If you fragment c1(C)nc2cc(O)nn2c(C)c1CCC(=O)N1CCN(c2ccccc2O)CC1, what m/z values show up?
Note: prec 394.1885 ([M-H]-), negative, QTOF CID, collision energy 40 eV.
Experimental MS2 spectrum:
Mass | I
108.045 | 65
134.061 | 146
161.072 | 48
162.067 | 54
177.104 | 1000
190.099 | 160
216.078 | 173
233.105 | 81
Collision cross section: 187.6
